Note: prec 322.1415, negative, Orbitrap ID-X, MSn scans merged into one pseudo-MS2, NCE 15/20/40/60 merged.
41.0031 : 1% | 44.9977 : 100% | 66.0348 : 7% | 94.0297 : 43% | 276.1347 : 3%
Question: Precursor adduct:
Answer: [M+HCOO]-
Question: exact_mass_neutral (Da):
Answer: 277.1426
Question: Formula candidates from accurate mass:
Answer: C11H20FN3O4 (-1.8 ppm), C14H19N3O3 (+2.4 ppm), C12H21F2N3S (+3.1 ppm); 5 CHNOPSFCl formulas within 5 ppm
Question: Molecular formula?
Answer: C14H19N3O3
Question: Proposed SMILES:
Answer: CNC(=O)C1CCCCN1C(=O)COc1cccnc1
